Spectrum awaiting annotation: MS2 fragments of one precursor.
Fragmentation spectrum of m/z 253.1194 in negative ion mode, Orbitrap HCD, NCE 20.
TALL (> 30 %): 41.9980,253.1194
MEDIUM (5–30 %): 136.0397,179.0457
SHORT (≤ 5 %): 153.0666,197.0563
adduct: [M-H]-
diagnostic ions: 41.9980 = cyanate
formula: C12H18N2O4
rdbe: 5
smiles: CC(C)(C)OC(=O)N1CC2(CC(=O)CC(=O)N2)C1
